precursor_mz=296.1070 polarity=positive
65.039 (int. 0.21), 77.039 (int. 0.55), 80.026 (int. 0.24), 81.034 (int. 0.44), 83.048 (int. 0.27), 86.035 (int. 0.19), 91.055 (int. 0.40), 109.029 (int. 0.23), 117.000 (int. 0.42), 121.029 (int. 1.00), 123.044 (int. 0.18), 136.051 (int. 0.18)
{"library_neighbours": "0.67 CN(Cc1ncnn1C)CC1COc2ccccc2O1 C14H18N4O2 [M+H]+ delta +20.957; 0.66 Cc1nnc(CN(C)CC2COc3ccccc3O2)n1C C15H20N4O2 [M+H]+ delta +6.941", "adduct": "[M+H]+", "formula": "C13H17N3O3S", "fragments": "121.029 C7H5O2+; 81.034 C5H5O+; 77.039 C6H5+", "smiles": "C(COc1ccccc1OCC)n1cnnc1S(C)=O", "instrument": "Bruker timsTOF Pro 2", "collision_energy": "60 eV", "ccs": "159.0"}
